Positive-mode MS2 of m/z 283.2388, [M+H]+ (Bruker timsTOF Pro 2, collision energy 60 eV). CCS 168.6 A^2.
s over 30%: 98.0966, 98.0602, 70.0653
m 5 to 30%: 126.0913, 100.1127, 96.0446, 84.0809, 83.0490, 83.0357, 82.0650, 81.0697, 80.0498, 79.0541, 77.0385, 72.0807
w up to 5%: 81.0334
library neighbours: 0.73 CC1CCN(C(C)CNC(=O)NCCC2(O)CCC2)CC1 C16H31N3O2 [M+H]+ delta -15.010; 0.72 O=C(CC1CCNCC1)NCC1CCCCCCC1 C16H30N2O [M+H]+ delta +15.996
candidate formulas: C16H30N2O2 (+2.8 ppm), C9H27FN8O (+8.3 ppm)
formula: C16H30N2O2
groups: urea
smiles: C=C(C)CN(CC)C(=O)NCC1CCOC1C(C)(C)C
